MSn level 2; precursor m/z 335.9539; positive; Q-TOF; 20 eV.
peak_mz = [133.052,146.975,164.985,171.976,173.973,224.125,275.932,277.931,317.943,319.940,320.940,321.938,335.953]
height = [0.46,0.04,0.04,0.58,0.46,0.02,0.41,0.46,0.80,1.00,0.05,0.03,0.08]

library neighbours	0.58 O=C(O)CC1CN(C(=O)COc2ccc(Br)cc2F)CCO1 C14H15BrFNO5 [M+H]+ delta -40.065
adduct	[M+H]+
formula	C10H10BrNO5S
neutral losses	H2O (water) to 317.943
smiles	c1(Br)ccc(NC(=O)CS(=O)(=O)CC(=O)O)cc1
